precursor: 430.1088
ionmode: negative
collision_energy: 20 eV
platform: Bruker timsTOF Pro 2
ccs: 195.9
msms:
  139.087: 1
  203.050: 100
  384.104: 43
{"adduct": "[M+HCOO]-", "formula": "C16H20FN3O5S", "rdbe": "8", "smiles": "COc1ccc(CNC(=O)N2CC3(C2)C(C(N)=O)CCS3(=O)=O)c(F)c1"}
